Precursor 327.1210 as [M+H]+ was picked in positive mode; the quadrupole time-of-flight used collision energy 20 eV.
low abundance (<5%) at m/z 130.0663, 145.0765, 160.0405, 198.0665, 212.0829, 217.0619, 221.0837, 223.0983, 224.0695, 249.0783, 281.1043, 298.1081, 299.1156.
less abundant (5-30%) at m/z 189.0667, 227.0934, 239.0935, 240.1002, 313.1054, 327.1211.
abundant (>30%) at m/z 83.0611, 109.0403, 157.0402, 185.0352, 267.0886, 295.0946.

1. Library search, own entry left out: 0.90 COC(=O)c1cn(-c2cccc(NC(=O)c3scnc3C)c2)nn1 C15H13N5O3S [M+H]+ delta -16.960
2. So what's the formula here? C15H14N6O3
3. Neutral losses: CH4O (methanol) to 295.0946
4. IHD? 12
5. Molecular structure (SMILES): COC(=O)c1cn(-c2cccc(NC(=O)c3ccnn3C)c2)nn1
